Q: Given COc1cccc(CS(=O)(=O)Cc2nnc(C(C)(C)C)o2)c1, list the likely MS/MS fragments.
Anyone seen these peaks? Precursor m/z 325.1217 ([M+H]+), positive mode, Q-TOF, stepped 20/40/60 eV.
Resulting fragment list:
77.0395, 8%
78.0470, 6%
91.0550, 27%
106.0420, 4%
121.0654, 100%
135.0811, 5%
140.0951, 6%
160.0761, 3%
203.0820, 2%
259.1451, 6%
260.1524, 21%
261.1601, 27%
325.1225, 8%
